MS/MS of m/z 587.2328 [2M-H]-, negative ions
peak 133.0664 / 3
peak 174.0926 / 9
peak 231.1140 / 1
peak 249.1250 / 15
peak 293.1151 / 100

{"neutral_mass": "294.1216", "formula": "C14H18N2O5", "fragments": "293.1151 C14H17N2O5-, 249.1250 C13H17N2O3-, 174.0926 C11H12NO-", "smiles": "COCC(C)(NC(=O)c1ccc(C)c(C(=O)O)c1)C(N)=O", "instrument": "Bruker timsTOF Pro 2", "collision_energy": "stepped 20/40/60 eV", "ccs": "229.4"}
